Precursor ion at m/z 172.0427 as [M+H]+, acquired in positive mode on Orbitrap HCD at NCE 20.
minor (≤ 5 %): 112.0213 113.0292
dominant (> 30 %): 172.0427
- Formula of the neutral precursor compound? C7H9NO2S
- Can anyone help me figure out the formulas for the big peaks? 113.0292 C5H7NS+; 112.0213 C5H6NS+
- Putative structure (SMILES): Cc1ncsc1CCC(=O)O
